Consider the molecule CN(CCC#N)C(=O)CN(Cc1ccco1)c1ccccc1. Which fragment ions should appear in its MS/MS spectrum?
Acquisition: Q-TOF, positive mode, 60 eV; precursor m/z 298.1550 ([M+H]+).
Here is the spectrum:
Intermediate, 5-30%: 77.0388 [C6H5+] 91.0549 [C7H7+] 103.0548 [C8H7+] 106.0655 [C7H8N+] 115.0556 128.0620 143.0729 [C10H9N+] 154.0663 [C11H8N+] 168.0804 [C12H10N+]. Dominant, >30%: 81.0340 [C5H5O+] 130.0656 [C9H8N+] 167.0733 [C12H9N+].
